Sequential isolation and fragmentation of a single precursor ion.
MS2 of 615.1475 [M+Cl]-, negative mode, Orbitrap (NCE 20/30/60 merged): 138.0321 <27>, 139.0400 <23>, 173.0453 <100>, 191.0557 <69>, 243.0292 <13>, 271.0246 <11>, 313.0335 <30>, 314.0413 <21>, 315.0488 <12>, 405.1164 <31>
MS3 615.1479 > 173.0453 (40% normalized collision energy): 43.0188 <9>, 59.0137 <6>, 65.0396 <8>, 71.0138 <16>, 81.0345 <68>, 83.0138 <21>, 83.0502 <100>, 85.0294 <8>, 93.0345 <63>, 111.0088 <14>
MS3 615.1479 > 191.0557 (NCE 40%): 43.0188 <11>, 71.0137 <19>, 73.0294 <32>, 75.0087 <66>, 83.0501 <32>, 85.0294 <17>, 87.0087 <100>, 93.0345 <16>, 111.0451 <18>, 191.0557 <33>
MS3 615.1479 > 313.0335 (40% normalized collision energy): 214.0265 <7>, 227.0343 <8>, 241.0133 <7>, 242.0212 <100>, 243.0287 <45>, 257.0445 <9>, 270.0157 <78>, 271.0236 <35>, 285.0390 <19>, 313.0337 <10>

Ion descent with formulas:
C27H32ClO14- -(C20H23ClO9)-> C7H9O5-
C27H32ClO14- -(C20H21ClO8)-> C7H11O6-
1. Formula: C27H32O14
2. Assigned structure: O=C(OCC1OC(Oc2ccc(O)cc2COC(=O)C2(O)C(O)CCC(O)C2O)C(O)C(O)C1O)c1ccccc1
